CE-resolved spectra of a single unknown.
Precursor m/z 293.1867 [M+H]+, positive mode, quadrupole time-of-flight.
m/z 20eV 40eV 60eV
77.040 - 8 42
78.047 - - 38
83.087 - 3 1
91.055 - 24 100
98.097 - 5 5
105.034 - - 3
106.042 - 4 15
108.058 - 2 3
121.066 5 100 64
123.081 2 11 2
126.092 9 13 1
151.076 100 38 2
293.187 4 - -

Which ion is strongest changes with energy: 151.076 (C9H11O2+) at the low end, 91.055 (C7H7+) at the high end.
Question: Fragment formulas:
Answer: 151.076 C9H11O2+, 126.092 C7H12NO+, 123.081 C8H11O+, 121.066 C8H9O+, 106.042 C7H6O+, 91.055 C7H7+, 78.047 C6H6+, 77.040 C6H5+
Question: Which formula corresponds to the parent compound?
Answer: C16H24N2O3
Question: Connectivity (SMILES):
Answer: COc1ccc(OC)c(CNC(=O)N2CCCCCC2)c1
